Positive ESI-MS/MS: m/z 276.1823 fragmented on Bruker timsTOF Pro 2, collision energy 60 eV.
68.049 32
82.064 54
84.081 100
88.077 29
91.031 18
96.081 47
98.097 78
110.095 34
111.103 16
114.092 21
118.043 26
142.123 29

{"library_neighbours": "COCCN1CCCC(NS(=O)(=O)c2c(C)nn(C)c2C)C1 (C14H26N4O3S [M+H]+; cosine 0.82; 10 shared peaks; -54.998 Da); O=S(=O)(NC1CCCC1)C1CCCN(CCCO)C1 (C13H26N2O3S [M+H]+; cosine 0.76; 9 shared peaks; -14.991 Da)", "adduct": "[M+H]+", "neutral_mass": "275.1746", "candidate_formulas": "C14H21N5O (+1.5 ppm), C13H26ClN3O (-5.1 ppm), C9H21F4N5 (+6.2 ppm); 7 CHNOPSFCl formulas within 10 ppm", "formula": "C14H21N5O", "fragments": "98.097 C6H12N+; 84.081 C5H10N+; 82.064 C5H8N+", "diagnostic_ions": "84.081 = tetrahydropyridinium (piperidine type)", "name": "2-amino-6-{[1-(2-methoxyethyl)piperidin-4-yl]amino}pyridine-3-carbonitrile", "smiles": "COCCN1CCC(Nc2ccc(C#N)c(N)n2)CC1"}
